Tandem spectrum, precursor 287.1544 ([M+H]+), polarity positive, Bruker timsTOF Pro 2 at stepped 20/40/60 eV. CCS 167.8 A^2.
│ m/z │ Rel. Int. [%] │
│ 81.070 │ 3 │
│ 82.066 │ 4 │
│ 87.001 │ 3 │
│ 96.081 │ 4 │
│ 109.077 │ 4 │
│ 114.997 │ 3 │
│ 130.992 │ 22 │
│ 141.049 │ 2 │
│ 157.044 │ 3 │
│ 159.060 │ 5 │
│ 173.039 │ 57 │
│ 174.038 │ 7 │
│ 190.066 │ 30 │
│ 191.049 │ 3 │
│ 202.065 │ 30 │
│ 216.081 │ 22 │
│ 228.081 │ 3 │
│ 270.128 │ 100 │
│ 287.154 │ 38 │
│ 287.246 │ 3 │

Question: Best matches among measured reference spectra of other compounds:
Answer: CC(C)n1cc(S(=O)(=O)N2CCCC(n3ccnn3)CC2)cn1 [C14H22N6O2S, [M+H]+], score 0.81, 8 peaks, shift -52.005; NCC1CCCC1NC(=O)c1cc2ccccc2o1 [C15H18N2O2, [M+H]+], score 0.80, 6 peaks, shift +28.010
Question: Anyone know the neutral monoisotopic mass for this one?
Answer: 286.1463
Question: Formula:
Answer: C12H22N4O2S
Question: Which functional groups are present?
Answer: primary amine; sulfonamide; piperidine; imidazole
Question: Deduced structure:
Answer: CC1CC(N)CCN1S(=O)(=O)c1cn(C(C)C)cn1
Question: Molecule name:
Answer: 2-methyl-1-{[1-(propan-2-yl)-1H-imidazol-4-yl]sulfonyl}piperidin-4-amine
